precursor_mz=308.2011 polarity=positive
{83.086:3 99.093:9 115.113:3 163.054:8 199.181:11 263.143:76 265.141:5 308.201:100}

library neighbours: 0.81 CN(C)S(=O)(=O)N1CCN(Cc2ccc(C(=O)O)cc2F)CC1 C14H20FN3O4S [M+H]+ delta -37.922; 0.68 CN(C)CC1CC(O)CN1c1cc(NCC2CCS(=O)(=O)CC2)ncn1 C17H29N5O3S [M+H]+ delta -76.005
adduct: [M+H]+
formula: C13H29N3O3S
neutral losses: C2H7N (dimethylamine or ethylamine) to 263.143
smiles: N1(CC(COC)C(C)C)CCN(S(=O)(=O)N(C)C)CC1
instrument: Bruker timsTOF Pro 2
collision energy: 20 eV
ccs: 172.2
